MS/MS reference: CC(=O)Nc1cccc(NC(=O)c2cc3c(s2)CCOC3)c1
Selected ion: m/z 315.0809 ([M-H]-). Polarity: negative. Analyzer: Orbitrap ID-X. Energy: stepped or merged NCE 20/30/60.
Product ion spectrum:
41.998, 41 CNO- / 63.023, 41 / 109.011, 465 C6H5S- / 133.040, 380 C7H5N2O- / 139.022, 232 C7H7OS- / 175.051, 999 C9H7N2O2- / 285.070, 55 C15H13N2O2S- / 315.080, 631 C16H15N2O3S-
